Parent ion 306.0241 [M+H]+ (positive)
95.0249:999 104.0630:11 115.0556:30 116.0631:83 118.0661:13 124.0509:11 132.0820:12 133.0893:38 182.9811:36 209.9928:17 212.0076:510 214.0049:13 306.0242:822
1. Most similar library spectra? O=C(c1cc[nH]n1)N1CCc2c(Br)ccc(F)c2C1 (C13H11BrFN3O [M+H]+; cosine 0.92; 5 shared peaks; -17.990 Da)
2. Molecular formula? C13H12BrN3O
3. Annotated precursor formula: C13H13BrN3O+
4. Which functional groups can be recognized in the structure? amide; benzene ring; pyrazole; aryl bromide
5. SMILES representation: O=C(c1cc[nH]n1)N1CCc2cc(Br)ccc2C1
6. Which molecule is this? 6-bromo-2-(1H-pyrazole-3-carbonyl)-1,2,3,4-tetrahydroisoquinoline
7. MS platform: Bruker timsTOF Pro 2
8. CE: 20/40/60 eV combined
9. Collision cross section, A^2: 160.8
